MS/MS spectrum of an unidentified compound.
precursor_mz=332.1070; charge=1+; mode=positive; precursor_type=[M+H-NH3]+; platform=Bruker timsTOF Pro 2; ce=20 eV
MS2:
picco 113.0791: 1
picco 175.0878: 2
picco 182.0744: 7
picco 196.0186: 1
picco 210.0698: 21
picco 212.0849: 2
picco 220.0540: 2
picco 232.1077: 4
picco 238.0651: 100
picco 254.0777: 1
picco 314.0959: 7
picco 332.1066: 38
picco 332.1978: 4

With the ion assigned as [M+H-NH3]+, the free molecule has mass 332.1070 + 16.0193 = 348.1263.
Of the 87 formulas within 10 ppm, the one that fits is C16H20N4O3S (+1.9 ppm, RDBE 9).
My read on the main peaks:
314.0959 C16H16N3O2S+, loss of water (H2O)
238.0651 C10H12N3O2S+, loss of C6H6O
210.0698 C9H12N3OS+, loss of C7H6O2
182.0744 C8H12N3S+, loss of C8H6O3
It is 1-methyl-3-(methylsulfanyl)-5-(4-phenoxybutanamido)-1H-pyrazole-4-carboxamide, C16H20N4O3S; SMILES string CSc1nn(C)c(NC(=O)CCCOc2ccccc2)c1C(N)=O.
